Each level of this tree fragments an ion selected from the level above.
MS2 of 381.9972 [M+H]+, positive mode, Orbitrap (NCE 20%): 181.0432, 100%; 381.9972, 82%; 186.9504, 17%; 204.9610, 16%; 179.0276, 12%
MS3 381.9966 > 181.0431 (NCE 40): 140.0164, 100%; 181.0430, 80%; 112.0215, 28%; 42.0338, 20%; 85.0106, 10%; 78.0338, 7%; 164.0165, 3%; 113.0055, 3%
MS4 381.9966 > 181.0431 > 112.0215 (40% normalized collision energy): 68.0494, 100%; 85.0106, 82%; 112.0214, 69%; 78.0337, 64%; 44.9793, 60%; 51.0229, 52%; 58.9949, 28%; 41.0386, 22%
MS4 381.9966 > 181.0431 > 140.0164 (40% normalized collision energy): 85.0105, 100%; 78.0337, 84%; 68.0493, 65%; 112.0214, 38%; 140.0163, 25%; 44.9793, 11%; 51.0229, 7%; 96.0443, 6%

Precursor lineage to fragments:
C13H13BrN5O2S+ -(C5H4BrN3O)-> C8H9N2OS+ -(C2H3N)-> C6H6NOS+
1. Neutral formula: C13H12BrN5O2S
2. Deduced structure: Cc1cc2c(=O)n(NC(=O)c3nn(C)cc3Br)c(C)nc2s1
